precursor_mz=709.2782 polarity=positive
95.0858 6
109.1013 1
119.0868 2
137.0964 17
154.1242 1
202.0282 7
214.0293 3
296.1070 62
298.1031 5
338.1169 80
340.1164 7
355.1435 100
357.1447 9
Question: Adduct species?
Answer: [2M+H]+
Question: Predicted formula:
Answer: C15H22N4O4S
Question: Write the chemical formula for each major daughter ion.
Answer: 355.1435 C15H23N4O4S+; 338.1169 C15H20N3O4S+; 202.0282 C6H8N3O3S+; 137.0964 C9H13O+; 95.0858 C7H11+
Question: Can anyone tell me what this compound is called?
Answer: 3-cyclohexyl-3-[(2-sulfamoylpyridin-4-yl)formamido]propanamide
Question: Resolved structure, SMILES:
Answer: C1CCCCC1C(CC(N)=O)NC(=O)c1ccnc(S(N)(=O)=O)c1
Question: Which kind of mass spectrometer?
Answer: Bruker timsTOF Pro 2
Question: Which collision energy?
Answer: 20/40/60 eV combined
Question: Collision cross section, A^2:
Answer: 250.3
